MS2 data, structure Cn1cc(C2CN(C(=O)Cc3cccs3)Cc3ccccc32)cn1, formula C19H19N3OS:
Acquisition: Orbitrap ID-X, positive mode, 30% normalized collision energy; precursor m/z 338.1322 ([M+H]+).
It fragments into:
strong (>30%): 132.080 [C9H10N+]
medium (5-30%): 83.060 [C4H7N2+] 97.010 [C5H5S+] 197.107 [C13H13N2+] 214.134 [C13H16N3+] 256.079 [C15H14NOS+] 338.132 [C19H20N3OS+]
weak (<5%): 130.065 [C9H8N+]
